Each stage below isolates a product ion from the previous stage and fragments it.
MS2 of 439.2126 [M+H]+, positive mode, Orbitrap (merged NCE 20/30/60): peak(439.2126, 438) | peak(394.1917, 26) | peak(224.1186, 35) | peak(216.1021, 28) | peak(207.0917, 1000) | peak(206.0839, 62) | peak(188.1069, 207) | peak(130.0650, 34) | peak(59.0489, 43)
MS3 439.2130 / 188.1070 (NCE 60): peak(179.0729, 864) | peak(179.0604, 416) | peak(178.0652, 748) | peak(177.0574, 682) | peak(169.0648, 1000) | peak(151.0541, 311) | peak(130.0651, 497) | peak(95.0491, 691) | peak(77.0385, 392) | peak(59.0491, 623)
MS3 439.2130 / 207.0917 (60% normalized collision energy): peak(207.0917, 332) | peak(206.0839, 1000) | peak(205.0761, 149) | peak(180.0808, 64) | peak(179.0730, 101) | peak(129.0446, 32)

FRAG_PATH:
C27H27N4O2+, minus C15H13N3O gives C12H14NO+
C27H27N4O2+, minus C13H16N2O2 gives C14H11N2+
Q: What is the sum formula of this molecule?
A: C27H26N4O2
Q: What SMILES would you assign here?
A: COCCn1cc(CC(=O)NC(c2ccccc2)c2nc3ccccc3[nH]2)c2ccccc21
Q: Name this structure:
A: N-[1H-benzimidazol-2-yl(phenyl)methyl]-2-[1-(2-methoxyethyl)-1H-indol-3-yl]acetamide
